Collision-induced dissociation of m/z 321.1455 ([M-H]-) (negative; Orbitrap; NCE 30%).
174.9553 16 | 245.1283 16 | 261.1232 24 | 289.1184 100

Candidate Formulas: C16H22N2O5 (-0.3 ppm), C14H24F2N2O2S (+0.4 ppm), C15H28FO2PS (-1.2 ppm), C11H22F4N2O4 (+3.7 ppm); 17 CHNOPSFCl formulas within 5 ppm
Formula: C16H22N2O5
Neutral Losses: CH4O (methanol) to 289.1184
Smiles: COC(=O)CCCNC(=O)c1ccnc(OC2CCOCC2)c1
